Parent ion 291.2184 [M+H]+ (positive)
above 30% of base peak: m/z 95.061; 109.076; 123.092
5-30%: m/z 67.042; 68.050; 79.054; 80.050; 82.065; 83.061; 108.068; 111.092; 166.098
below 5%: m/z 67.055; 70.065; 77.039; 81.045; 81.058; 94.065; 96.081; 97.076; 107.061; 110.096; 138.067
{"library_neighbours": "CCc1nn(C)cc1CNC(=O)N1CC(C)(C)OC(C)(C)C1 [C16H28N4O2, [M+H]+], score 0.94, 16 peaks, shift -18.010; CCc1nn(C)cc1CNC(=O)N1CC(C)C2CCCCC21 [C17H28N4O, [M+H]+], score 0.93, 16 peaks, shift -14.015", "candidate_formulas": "C16H26N4O (+1.6 ppm), C13H27FN4O2 (-2.3 ppm), C15H31ClN2O (-4.7 ppm), C9H23FN10 (+6.9 ppm); 7 CHNOPSFCl formulas within 10 ppm", "formula": "C16H26N4O", "precursor_ion": "C16H27N4O+", "fragments": "166.098 C8H12N3O+, 123.092 C7H11N2+, 111.092 C6H11N2+, 109.076 C6H9N2+, 108.068 C6H8N2+, 95.061 C5H7N2+, 83.061 C4H7N2+, 82.065 C5H8N+", "groups": "urea; piperidine; pyrazole", "smiles": "C1CC1C1CCCN(C(=O)NCc2cn(C)nc2CC)C1", "name": "3-cyclopropyl-N-[(3-ethyl-1-methyl-1H-pyrazol-4-yl)methyl]piperidine-1-carboxamide", "instrument": "Bruker timsTOF Pro 2", "collision_energy": "60 eV", "ccs": "179.9"}
